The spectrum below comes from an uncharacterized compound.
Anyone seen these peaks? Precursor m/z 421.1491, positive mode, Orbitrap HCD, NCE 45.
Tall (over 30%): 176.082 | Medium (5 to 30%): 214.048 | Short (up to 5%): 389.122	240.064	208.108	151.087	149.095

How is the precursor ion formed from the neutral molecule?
[M+H]+
What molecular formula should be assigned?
C20H19F3N4O3
Resolved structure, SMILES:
COCCN(C)c1ccc(NC(=O)c2nc(-c3ccccc3)oc2C(F)(F)F)cn1
Can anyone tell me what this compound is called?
DGAT1-IN-3
